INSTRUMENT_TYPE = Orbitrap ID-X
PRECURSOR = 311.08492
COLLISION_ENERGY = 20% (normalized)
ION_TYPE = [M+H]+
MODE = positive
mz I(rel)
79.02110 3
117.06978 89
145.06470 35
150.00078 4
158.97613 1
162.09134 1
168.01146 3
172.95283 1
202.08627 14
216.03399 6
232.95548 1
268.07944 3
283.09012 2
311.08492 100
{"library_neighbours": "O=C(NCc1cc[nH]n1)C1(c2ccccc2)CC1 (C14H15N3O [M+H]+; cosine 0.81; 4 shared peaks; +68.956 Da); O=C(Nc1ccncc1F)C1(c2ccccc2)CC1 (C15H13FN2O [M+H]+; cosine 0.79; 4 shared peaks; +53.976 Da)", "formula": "C17H14N2O2S", "precursor_ion": "C17H15N2O2S+", "fragments": "150.00078 C7H4NOS+; 145.06470 C10H9O+; 117.06978 C9H9+", "groups": "amide, benzene ring, thiophene", "smiles": "O=C(Nc1cc(-c2ccsc2)no1)C1(c2ccccc2)CC1", "name": "1-PHENYL-N-[3-(THIOPHEN-3-YL)-1,2-OXAZOL-5-YL]CYCLOPROPANE-1-CARBOXAMIDE"}
